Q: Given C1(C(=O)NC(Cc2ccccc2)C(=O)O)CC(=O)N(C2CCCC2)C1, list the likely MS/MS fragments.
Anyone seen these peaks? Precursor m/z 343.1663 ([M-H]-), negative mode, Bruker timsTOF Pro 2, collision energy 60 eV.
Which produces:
over 30%: [91.0554,98.0247,103.0554]
5 to 30%: [70.0303,82.0304,110.0247,138.0930,147.0457]
Ion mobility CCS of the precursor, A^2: 187.0
